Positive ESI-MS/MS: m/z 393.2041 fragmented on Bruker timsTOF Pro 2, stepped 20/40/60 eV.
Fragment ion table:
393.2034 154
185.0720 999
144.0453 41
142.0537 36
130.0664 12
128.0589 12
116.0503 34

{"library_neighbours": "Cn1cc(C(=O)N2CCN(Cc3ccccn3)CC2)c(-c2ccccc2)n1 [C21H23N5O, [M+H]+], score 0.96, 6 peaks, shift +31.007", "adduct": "[M+H]+", "candidate_formulas": "C21H24N6O2 (+1.9 ppm), C21H32N2OS2 (+3.1 ppm), C20H34ClFO2S (+4.1 ppm), C18H25F5N4 (-7.9 ppm); 85 CHNOPSFCl formulas within 10 ppm", "formula": "C21H24N6O2", "precursor_ion": "C21H25N6O2+", "fragments": "185.0720 C11H9N2O+; 142.0537 C9H6N2+", "groups": "amide; benzene ring; piperazine; pyrazole; pyrimidine", "smiles": "CCOc1ccnc(N2CCN(C(=O)c3cn(C)nc3-c3ccccc3)CC2)n1"}
